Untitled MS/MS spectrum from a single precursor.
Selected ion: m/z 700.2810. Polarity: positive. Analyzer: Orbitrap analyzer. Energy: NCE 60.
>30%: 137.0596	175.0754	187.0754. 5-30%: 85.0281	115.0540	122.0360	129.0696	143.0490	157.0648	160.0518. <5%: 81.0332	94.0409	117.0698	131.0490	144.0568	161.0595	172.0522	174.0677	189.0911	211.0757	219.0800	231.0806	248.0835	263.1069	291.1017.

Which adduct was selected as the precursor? [M+NH4]+
Candidate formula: C32H42O16
Detected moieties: alcohol; methoxy; glycoside; benzene ring
Known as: Pinoresinol diglucoside
Putative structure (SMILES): COc1cc(C2OCC3C(c4ccc(OC5OC(CO)C(O)C(O)C5O)c(OC)c4)OCC23)ccc1OC1OC(CO)C(O)C(O)C1O
Name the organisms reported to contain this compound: Eucommia ulmoides, Sedum sarmentosum and others
